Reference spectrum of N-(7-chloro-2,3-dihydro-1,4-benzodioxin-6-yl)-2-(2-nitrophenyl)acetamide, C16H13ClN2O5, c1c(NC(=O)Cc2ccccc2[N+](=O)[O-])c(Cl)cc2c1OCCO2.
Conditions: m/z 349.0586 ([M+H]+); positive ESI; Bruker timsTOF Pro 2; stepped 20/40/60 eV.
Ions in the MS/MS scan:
strong (>30%): 78.047 136.040 185.024
medium (5-30%): 94.029 128.998 349.059
